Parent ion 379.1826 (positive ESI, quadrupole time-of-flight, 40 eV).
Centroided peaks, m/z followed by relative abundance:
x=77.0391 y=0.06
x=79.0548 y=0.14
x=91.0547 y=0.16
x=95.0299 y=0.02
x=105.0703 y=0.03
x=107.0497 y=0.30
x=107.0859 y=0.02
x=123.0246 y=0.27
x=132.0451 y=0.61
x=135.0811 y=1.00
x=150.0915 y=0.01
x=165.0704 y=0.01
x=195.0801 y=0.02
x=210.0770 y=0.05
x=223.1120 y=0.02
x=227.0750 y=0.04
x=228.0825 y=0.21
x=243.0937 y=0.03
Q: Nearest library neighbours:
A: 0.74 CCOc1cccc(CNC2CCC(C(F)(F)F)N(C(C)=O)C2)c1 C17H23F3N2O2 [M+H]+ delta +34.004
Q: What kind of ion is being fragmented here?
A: [M+H]+
Q: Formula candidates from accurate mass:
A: C23H23FN2O2 (+2.6 ppm), C23H26N2OS (-3.3 ppm), C14H27ClN6O4 (-7.7 ppm); 78 CHNOPSFCl formulas within 10 ppm
Q: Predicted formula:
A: C23H23FN2O2
Q: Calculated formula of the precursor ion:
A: C23H24FN2O2+
Q: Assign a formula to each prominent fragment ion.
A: 243.0937 C14H12FN2O+; 228.0825 C14H11FNO+; 227.0750 C14H10FNO+; 123.0246 C7H4FO+; 107.0497 C7H7O+; 91.0547 C7H7+; 79.0548 C6H7+; 77.0391 C6H5+
Q: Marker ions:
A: 91.0547 = benzyl/tropylium; 77.0391 = phenyl
Q: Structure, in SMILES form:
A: CCOc1cccc(CNCc2cccc(NC(=O)c3ccc(F)cc3)c2)c1
